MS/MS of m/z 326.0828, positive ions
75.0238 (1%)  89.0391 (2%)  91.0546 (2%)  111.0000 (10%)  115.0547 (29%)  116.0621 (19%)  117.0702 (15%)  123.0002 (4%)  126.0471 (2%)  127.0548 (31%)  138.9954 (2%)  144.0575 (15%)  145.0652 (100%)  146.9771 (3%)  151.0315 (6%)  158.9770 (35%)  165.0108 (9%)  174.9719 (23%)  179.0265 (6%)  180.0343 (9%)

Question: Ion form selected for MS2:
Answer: [M+H]+
Question: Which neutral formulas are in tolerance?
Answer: C8H16ClF4N5S (+1.3 ppm), C15H17Cl2N3O (+2.0 ppm), C13H22Cl2NO2P (-3.1 ppm), C11H15N7OS2 (-7.5 ppm), C10H19ClF3NO3S (+8.9 ppm); 75 CHNOPSFCl formulas within 10 ppm
Question: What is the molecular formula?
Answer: C15H17Cl2N3O
Question: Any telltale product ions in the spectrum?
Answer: 91.0546 = benzyl/tropylium
Question: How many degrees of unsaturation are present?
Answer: 8
Question: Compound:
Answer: 8,9-dichloro-N-[2-(1H-pyrazol-1-yl)ethyl]-2,3,4,5-tetrahydro-1-benzoxepin-5-amine
Question: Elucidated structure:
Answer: Clc1ccc2c(c1Cl)OCCCC2NCCn1cccn1
Question: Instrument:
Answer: Bruker timsTOF Pro 2
Question: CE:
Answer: 60 eV
Question: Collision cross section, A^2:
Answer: 172.5
